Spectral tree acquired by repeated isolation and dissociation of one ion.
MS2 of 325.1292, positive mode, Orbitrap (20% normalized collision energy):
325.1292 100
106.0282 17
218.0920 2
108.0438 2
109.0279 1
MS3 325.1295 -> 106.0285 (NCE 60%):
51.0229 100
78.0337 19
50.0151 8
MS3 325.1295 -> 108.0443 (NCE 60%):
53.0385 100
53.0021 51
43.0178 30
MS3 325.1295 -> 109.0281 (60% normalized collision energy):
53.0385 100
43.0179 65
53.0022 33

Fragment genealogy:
C17H17N4O3+ -(C11H13N3O2)-> C6H4NO+
C17H17N4O3+ -(C11H11N3O2)-> C6H6NO+
Q: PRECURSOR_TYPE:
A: [M+H]+
Q: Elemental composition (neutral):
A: C17H16N4O3
Q: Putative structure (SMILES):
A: c1ncccc1C(=O)N1CCC(c2nnc(-c3ccco3)o2)CC1
